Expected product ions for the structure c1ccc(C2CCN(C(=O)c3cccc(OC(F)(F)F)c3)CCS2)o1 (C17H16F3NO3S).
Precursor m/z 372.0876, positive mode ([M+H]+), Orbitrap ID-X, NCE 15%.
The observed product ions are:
(278.0455, 100) [C11H11F3NO2S+],(107.0487, 96) [C7H7O+],(372.0869, 21) [C17H17F3NO3S+],(189.0156, 18) [C8H4F3O2+],(95.0487, 3) [C6H7O+],(79.0539, 3) [C6H7+]
